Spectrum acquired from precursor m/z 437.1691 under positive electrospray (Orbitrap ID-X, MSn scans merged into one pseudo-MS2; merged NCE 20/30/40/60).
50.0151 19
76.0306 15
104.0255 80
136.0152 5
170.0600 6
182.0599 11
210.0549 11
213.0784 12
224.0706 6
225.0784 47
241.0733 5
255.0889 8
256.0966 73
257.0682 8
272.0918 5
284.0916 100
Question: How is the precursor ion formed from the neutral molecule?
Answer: [M+H]+
Question: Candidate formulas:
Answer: C23H19F3N6 (-1.2 ppm), C16H31ClF2N2O5S (+1.8 ppm), C27H26ClFO2 (+3.0 ppm), C24H24N2O6 (-3.7 ppm); 106 CHNOPSFCl formulas within 5 ppm
Question: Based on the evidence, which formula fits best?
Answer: C24H24N2O6
Question: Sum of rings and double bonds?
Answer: 14
Question: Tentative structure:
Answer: c1(C(=O)Nc2cc(OC)ccc2OC)ccc(C(=O)Nc2cc(OC)ccc2OC)cc1
